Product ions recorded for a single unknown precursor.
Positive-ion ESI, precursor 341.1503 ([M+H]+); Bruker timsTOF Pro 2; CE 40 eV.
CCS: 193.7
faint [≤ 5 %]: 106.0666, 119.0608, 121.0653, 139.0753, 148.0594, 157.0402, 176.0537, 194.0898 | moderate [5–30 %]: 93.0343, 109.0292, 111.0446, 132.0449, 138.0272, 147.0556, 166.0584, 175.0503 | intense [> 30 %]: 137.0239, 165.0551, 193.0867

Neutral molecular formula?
C19H20N2O4
Structural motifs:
amide; lactam; benzene ring
Give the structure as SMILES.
CCOc1ccc(C(=O)Nc2ccc3c(c2)C(=O)NC3)cc1OCC
